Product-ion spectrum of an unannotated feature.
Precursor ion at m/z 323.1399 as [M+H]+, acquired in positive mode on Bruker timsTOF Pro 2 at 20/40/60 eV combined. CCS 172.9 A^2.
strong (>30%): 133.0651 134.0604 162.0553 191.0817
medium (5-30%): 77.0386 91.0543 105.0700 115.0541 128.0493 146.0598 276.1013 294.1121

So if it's [M+H]+, the molecule itself is 323.1399 - 1.0073 = 322.1326 Da.
We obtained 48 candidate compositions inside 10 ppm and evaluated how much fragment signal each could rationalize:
C12H18N8OS +0.6 ppm, 100%
C16H19FN2O4 -0.8 ppm, 100%
C19H18N2O3 +2.7 ppm, 100%
C14H19ClN6O +5.4 ppm, 100%
C13H19N6O2P +5.9 ppm, 100%
Tie-break: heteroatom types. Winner C19H18N2O3 (+2.7 ppm, RDBE 12); runner-up C12H18N8OS needs more element kinds.
Interpretation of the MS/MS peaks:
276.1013 C18H14NO2+, loss of CH5NO
191.0817 C10H11N2O2+, loss of C9H8O
162.0553 C9H8NO2+, loss of C10H11NO
146.0598 C9H8NO+, loss of C10H11NO2
134.0604 C8H8NO+, loss of C11H11NO2
133.0651 C9H9O+, loss of C10H10N2O2
128.0493 C9H6N+, loss of C10H13NO3
105.0700 C8H9+, loss of C11H10N2O3
77.0386 C6H5+, loss of C13H14N2O3; phenyl
Observed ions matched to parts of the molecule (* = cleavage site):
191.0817 *NC(=O)C1CNC(=O)c2ccccc21
146.0598 *C1CNC(=O)c2ccccc21
134.0604 *CNC(=O)c1ccccc1*
133.0651 *C1c2ccccc2CC1O
Solution: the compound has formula C19H18N2O3 and SMILES O=C1NCC(C(=O)NC2c3ccccc3CC2O)c2ccccc21.
Similar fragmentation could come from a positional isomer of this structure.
